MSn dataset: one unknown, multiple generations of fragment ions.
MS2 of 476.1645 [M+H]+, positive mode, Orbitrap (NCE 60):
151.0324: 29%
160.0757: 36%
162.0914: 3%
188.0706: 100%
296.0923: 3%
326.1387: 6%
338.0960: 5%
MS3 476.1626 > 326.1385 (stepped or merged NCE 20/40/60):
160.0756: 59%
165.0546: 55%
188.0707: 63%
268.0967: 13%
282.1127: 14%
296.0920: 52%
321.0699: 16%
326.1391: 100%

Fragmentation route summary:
C26H26N3O4S+ -(C7H6N2S)-> C19H20NO4+
{"formula": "C26H25N3O4S", "smiles": "COc1ccc(C2C(C(=O)Nc3nc4ccccc4s3)=C(C)NC3=C2C(=O)CCC3)c(OC)c1", "name": "N-(1,3-BENZOTHIAZOL-2-YL)-4-(2,4-DIMETHOXYPHENYL)-2-METHYL-5-OXO-1,4,5,6,7,8-HEXAHYDROQUINOLINE-3-CARBOXAMIDE"}
